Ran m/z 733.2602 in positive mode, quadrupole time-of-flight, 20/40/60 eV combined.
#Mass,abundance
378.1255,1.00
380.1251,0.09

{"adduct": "[2M+Na]+", "formula": "C19H21N3O2S", "precursor_ion": "C38H42N6NaO4S2+", "rdbe": "11"}
